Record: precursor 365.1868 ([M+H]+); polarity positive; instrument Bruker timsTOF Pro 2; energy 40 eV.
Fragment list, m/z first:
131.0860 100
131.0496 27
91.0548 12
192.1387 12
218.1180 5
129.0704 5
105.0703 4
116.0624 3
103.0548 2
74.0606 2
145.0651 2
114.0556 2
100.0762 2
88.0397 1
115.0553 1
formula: C22H24N2O3
rdbe: 12
groups: urea; benzene ring; morpholine; furan
smiles: O=C(NCc1coc2ccccc12)N1CCOC(CCc2ccccc2)C1
name: N-[(1-benzofuran-3-yl)methyl]-2-(2-phenylethyl)morpholine-4-carboxamide
